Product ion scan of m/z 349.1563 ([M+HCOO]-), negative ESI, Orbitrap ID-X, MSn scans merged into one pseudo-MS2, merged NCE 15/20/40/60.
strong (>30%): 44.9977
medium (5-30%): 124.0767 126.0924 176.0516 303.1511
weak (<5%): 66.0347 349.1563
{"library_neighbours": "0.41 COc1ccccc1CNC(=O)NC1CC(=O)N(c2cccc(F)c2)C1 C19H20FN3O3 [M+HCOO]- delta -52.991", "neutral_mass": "304.1587", "formula": "C17H21FN2O2", "neutral_losses": "CH2O2 (formic acid from the adduct) to 303.1511", "name": "N-[2-(3-fluorophenyl)cyclopropyl]-2-(hydroxymethyl)-7-azabicyclo[2.2.1]heptane-7-carboxamide", "smiles": "O=C(NC1CC1c1cccc(F)c1)N1C2CCC1C(CO)C2"}
